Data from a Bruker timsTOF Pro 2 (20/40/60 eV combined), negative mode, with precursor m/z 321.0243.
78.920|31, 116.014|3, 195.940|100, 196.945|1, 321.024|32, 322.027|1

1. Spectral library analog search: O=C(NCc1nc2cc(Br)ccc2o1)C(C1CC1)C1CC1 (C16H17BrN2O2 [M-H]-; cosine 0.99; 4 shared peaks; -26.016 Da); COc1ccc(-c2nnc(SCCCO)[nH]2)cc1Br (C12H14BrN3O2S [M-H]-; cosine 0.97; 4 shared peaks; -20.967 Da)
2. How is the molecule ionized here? [M-H]-
3. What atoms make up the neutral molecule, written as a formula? C14H15BrN2O2
4. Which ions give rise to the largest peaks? 195.940 C7H3BrNO-, 116.014 C7H2NO-, 78.920 Br-
5. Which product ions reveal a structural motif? 78.920 = bromide
6. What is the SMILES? CC(C(=O)NCc1nc2cc(Br)ccc2o1)C1CC1
7. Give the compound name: N-[(5-bromo-1,3-benzoxazol-2-yl)methyl]-2-cyclopropylpropanamide
